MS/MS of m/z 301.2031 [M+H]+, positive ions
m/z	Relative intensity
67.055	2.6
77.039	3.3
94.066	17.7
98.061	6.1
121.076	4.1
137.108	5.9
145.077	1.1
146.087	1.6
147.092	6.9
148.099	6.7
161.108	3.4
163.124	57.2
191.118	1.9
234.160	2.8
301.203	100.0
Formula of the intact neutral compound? C17H24N4O. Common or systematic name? 2-(propan-2-yl)-N-[2-(1H-pyrrol-1-yl)ethyl]-4,5,6,7-tetrahydro-1H-1,3-benzodiazole-6-carboxamide. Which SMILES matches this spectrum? CC(C)c1nc2c([nH]1)CC(C(=O)NCCn1cccc1)CC2. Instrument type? Bruker timsTOF Pro 2. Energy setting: stepped 20/40/60 eV. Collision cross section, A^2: 171.6.
